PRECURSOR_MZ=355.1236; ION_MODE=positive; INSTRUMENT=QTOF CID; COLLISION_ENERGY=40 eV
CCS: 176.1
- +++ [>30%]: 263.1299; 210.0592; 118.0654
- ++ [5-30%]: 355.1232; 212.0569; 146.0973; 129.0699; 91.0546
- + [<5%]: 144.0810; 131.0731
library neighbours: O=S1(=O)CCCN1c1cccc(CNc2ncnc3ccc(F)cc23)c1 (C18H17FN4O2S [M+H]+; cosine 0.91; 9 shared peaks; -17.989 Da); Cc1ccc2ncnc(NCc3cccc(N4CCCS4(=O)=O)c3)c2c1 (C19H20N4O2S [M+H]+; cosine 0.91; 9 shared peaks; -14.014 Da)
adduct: [M+H]+
formula: C18H18N4O2S
precursor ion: C18H19N4O2S+
fragments: 263.1299 C16H15N4+, 210.0592 C10H12NO2S+, 146.0973 C10H12N+, 131.0731 C9H9N+, 129.0699 C10H9+, 118.0654 C8H8N+, 91.0546 C7H7+
diagnostic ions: 91.0546 = benzyl/tropylium
smiles: O=S1(=O)CCCN1c1cccc(CNc2ncnc3ccccc23)c1
